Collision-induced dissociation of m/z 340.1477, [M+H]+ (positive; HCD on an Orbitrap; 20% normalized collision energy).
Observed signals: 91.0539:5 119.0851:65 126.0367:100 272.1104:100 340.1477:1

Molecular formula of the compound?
C19H21N3OS
2D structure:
CCC(C(=O)NCC(c1ccsc1)n1cccn1)c1ccccc1
